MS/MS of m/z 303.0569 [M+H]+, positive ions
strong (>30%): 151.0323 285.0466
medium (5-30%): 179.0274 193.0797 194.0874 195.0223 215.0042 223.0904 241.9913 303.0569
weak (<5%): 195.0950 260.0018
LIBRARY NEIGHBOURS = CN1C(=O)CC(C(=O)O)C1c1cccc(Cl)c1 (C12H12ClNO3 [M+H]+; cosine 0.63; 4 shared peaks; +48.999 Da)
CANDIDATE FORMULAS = C7H12F2N4O5S (-0.1 ppm), C12H13Cl2FN4 (-1.7 ppm), C11H15N2O4PS (+2.0 ppm), C11H20Cl2O3S (-4.6 ppm); 36 CHNOPSFCl formulas within 5 ppm
FORMULA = C11H15N2O4PS
FRAGMENTS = 285.0466 C11H14N2O3PS+; 179.0274 C8H7N2OS+; 151.0323 C7H7N2S+
SMILES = CC(C)Cc1sc(N)nc1-c1ccc(P(=O)(O)O)o1
INSTRUMENT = Orbitrap ID-X
COLLISION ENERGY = 45% (normalized)
